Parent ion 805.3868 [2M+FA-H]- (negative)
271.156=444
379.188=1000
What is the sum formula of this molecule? C20H24N6O2. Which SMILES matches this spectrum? c1cc(C#N)cnc1NC1CCOC1C1CCN(C(=O)c2c[nH]c(C)n2)CC1. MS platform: Bruker timsTOF Pro 2. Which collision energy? 60 eV.
